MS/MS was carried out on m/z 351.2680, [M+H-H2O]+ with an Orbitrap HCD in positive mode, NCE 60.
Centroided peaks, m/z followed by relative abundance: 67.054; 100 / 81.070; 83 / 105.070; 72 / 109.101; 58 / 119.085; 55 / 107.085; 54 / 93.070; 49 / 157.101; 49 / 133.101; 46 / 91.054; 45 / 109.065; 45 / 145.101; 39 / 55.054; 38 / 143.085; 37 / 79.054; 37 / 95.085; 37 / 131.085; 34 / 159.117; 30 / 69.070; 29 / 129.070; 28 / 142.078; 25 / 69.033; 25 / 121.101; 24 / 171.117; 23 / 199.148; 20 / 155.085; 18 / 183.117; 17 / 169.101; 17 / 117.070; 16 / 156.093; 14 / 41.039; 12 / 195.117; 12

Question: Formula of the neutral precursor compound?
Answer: C25H36O2
Question: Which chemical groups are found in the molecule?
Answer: ketone, alcohol
Question: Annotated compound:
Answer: (6a)-21,21-O-dihydroophiobolin G
Question: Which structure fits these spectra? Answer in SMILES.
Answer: CC(C)=CC=CC(C)C1CCC2(C)CC3C(C)=CC(=O)C3C(CO)=CCC12
Question: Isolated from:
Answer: Aspergillus ustus, Aspergillus insuetus
